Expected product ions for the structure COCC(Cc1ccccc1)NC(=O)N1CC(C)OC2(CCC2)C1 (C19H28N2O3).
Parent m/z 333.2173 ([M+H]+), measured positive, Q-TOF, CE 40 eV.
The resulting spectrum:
67.055 67 C5H7+
84.045 290 C4H6NO+
84.082 39 C5H10N+
85.066 999 C5H9O+
91.055 283 C7H7+
96.081 94 C6H10N+
114.092 265 C6H12NO+
115.055 54 C9H7+
117.071 471 C9H9+
124.113 571 C8H14N+
131.049 44 C9H7O+
134.097 56 C9H12N+
142.123 660 C8H16NO+
217.134 47 C13H17N2O+
273.161 91 C16H21N2O2+
301.192 653 C18H25N2O2+
